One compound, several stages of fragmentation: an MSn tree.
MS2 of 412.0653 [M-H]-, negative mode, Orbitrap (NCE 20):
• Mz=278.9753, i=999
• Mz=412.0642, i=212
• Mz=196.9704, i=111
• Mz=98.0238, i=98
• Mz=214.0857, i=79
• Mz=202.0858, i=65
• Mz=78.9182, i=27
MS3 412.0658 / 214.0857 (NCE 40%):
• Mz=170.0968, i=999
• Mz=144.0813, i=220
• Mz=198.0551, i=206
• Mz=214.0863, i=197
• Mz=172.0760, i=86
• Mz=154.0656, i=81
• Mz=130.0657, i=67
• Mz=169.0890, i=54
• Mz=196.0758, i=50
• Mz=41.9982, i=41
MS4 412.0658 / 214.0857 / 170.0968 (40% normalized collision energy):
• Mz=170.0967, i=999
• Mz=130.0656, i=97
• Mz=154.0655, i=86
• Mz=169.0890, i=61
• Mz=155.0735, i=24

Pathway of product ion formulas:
C20H19BrN3O2-, minus C7H7BrN2 gives C13H12NO2-, minus CO2 gives C12H12N-
1. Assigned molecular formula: C20H20BrN3O2
2. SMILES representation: Cc1ccc(N2CC(C(=O)NN=Cc3ccc(Br)cc3)CC2=O)c(C)c1
